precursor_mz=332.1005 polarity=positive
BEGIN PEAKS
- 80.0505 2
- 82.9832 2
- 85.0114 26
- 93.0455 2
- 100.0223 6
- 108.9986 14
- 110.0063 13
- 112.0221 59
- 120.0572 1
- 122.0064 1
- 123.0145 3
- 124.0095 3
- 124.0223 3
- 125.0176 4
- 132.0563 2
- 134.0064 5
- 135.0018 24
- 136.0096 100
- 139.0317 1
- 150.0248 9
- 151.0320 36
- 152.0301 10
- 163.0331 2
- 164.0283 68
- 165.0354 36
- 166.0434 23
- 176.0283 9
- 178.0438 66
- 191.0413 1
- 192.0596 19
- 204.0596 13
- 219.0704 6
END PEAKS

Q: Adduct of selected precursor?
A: [M+H]+
Q: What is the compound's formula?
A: C15H17N5S2
Q: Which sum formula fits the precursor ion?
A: C15H18N5S2+
Q: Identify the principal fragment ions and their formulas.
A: 178.0438 C8H8N3S+, 164.0283 C7H6N3S+, 136.0096 C6H4N2S+
Q: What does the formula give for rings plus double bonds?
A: 10
Q: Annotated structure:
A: C1CN(Cc2scnc2C)CCN1c1ncnc2sccc12
Q: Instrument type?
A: Bruker timsTOF Pro 2
Q: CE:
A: 60 eV
Q: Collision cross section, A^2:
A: 182.0
